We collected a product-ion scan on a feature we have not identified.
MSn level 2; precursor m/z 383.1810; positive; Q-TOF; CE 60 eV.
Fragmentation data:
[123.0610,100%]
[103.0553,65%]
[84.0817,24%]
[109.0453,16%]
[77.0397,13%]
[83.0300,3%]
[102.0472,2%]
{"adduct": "[M+H]+", "diagnostic_ions": "109.0453 = fluorobenzyl; 84.0817 = tetrahydropyridinium (piperidine type)", "formula": "C19H27FN2O3S", "smiles": "CC(CC(=O)N1CCC(N2CCS(=O)(=O)CC2)CC1)c1ccccc1F"}
